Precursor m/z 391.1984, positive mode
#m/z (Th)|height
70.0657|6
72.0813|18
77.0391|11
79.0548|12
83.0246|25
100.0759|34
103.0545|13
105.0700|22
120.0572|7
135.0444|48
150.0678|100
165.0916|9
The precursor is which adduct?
[M+H]+
Proposed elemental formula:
C19H26N4O5
Marker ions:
100.0759 = methylene-morpholinium, 77.0391 = phenyl
What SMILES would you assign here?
c1(OC)ccc(OC)c(CCNC(=O)N2CC(C)OC(c3nc(C)no3)C2)c1
Instrument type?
Bruker timsTOF Pro 2
Energy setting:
60 eV
CCS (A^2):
183.8
